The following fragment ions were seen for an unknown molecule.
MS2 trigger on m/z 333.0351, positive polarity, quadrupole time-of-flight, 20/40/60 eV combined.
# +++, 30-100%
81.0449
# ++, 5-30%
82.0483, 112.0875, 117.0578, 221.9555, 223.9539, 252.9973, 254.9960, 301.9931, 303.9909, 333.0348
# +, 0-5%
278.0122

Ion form [M+H]+; neutral M computed as 333.0351 - 1.0073 = 332.0278.
Allowing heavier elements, C14H13BrN4O fits at +1.7 ppm (RDBE 10).
Product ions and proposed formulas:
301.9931 C13H9BrN3O+, loss of methylamine (CH5N)
252.9973 C10H10BrN2O+, loss of C4H4N2
117.0578 C8H7N+, loss of C6H7BrN3O
112.0875 C5H10N3+, loss of C9H4BrNO
81.0449 C4H5N2+, loss of C10H9BrN2O
For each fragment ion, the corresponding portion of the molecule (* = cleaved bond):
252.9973 *N(C)C(=O)c1cc2cc(Br)ccc2[nH]1
117.0578 *c1ccc2[nH]c(*)cc2c1
112.0875 *N(C)Cc1c[nH]cn1
81.0449 *Cc1c[nH]cn1
All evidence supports C14H13BrN4O with the connectivity CN(Cc1c[nH]cn1)C(=O)c1cc2cc(Br)ccc2[nH]1.
